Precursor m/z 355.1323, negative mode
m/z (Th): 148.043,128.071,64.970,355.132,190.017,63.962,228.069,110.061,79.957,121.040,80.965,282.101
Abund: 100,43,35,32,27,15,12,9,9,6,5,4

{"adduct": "[M-H]-", "formula": "C16H24N2O5S", "precursor_ion": "C16H23N2O5S-", "smiles": "COCCN(Cc1ccccc1)S(=O)(=O)N1CCC(C(=O)O)CC1", "instrument": "Orbitrap ID-X", "collision_energy": "NCE 30%"}
